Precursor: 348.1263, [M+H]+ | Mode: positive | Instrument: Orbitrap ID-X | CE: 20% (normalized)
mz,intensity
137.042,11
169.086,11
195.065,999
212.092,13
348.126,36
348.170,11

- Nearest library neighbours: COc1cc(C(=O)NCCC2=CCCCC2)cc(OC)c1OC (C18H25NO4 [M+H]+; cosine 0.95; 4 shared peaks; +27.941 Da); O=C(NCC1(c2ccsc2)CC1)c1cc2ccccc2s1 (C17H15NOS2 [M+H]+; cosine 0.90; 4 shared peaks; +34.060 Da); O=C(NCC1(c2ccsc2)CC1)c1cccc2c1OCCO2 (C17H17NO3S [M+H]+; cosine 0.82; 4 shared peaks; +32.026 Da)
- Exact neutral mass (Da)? 347.1191
- Formulas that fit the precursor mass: C21H18ClN3 (+0.3 ppm), C18H21NO4S (-0.3 ppm), C12H27Cl2N3O2S (-3.1 ppm); 37 CHNOPSFCl formulas within 5 ppm
- Which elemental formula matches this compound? C18H21NO4S
- What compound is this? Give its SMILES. COc1cc(C(=O)NCC2(c3cccs3)CC2)cc(OC)c1OC
